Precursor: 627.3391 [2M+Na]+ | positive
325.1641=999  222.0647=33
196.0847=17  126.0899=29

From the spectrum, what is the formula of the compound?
C16H22N4O2
Ring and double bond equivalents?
8
Write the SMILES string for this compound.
c1(-n2cc(C)c(NC(=O)NCC(O)C(C)C)n2)ccccc1
Instrument:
Bruker timsTOF Pro 2
Which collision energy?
40 eV
Collision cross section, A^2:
258.1
